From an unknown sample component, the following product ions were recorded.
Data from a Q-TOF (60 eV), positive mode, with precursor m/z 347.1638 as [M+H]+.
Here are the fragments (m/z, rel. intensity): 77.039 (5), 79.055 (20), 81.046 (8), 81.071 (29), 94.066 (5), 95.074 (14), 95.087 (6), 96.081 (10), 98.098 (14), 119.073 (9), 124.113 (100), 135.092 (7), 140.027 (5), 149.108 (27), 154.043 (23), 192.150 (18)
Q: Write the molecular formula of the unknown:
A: C18H23ClN4O
Q: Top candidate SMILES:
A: CC(C(=O)Nc1ccccc1Cl)N1CCC(Cn2cccn2)CC1
